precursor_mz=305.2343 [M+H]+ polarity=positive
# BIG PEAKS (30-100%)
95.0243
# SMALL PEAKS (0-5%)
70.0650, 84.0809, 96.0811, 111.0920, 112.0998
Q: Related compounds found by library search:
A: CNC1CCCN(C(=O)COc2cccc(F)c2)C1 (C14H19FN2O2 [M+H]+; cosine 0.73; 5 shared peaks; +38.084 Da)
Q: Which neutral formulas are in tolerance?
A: C17H28N4O (+2.3 ppm), C16H33ClN2O (-3.7 ppm), C10H25FN10 (+7.4 ppm); 8 CHNOPSFCl formulas within 10 ppm
Q: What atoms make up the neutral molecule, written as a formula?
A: C17H28N4O
Q: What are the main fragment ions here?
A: 112.0998 C6H12N2+, 95.0243 C4H3N2O+
Q: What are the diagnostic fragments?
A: 70.0650 = pyrrolinium (proline/pyrrolidine immonium)
Q: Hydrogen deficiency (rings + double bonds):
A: 6
Q: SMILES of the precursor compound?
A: CCC(CC)n1ccc(C(=O)N2CCC(N3CCCC3)C2)n1
Q: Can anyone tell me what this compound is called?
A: 1'-[1-(pentan-3-yl)-1H-pyrazole-3-carbonyl]-1,3'-bipyrrolidine
Q: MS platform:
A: Bruker timsTOF Pro 2
Q: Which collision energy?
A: 60 eV
Q: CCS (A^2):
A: 177.7
